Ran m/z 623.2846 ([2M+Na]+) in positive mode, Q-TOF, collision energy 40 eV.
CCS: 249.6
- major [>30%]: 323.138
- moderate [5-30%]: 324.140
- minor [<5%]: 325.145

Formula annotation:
C17H20N2O3
